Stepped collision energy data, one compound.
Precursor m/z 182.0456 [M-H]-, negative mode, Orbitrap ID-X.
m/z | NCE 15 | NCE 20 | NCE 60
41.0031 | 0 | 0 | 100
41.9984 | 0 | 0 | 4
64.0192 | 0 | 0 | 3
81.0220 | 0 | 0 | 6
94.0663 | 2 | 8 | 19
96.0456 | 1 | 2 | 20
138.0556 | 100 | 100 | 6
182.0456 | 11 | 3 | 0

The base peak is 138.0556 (C7H8NO2-) when the collision energy is low and 41.0031 (C2HO-) when it is high.
formula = C8H9NO4
smiles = Cc1cc(O)cc(=O)n1CC(=O)O
